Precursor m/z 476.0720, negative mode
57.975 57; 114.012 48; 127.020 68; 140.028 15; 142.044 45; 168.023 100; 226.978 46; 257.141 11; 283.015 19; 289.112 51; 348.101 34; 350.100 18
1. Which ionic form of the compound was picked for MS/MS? [M-H]-
2. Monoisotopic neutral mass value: 477.0793
3. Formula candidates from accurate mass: C21H21Cl2N5O2S (-0.1 ppm), C10H26Cl2FN7O5S2 (-1.1 ppm), C17H13F6N7OS (-2.9 ppm), C21H15ClF3N5O3 (-4.8 ppm); 207 CHNOPSFCl formulas within 5 ppm
4. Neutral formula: C21H21Cl2N5O2S
5. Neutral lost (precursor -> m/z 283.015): C10H11NOS
6. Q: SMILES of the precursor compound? c1cc(Cl)c(Cl)cc1NC(=O)Cc1nnc(SCC(=O)NC(C)c2ccccc2)n1C
7. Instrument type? Orbitrap ID-X
8. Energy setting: 45% (normalized)
